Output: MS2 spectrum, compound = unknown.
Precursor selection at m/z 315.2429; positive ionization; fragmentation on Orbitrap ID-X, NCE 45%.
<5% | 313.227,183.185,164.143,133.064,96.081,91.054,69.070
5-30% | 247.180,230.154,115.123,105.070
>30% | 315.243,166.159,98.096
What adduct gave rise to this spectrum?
[M+H]+
Which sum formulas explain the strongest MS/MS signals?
247.180 C15H23N2O+, 230.154 C15H20NO+, 166.159 C11H20N+, 133.064 C9H9O+, 115.123 C6H15N2+, 105.070 C8H9+, 98.096 C6H12N+, 69.070 C5H9+
Which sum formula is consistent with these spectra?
C20H30N2O
Annotated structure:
O=C(CCc1ccccc1)NCC1CCN(C2CCCC2)CC1
